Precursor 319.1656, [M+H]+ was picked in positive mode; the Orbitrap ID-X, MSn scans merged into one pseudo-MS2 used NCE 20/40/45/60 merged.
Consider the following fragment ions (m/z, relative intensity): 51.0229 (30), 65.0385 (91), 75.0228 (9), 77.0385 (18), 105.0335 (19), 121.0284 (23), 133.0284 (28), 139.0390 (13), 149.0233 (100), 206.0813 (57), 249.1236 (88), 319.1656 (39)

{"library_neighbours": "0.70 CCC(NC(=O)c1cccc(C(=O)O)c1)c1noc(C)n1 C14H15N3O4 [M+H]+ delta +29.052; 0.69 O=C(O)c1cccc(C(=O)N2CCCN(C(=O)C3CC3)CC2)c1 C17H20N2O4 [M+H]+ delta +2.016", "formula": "C17H22N2O4", "fragments": "249.1236 C13H17N2O3+; 206.0813 C11H12NO3+; 149.0233 C8H5O3+; 133.0284 C8H5O2+; 121.0284 C7H5O2+; 105.0335 C7H5O+; 65.0385 C5H5+; 51.0229 C4H3+", "diagnostic_ions": "105.0335 = benzoyl; 77.0385 = phenyl", "groups": "carboxylic acid, amide, benzene ring", "smiles": "CC(C)C(=O)N1CCCN(C(=O)c2cccc(C(=O)O)c2)CC1"}
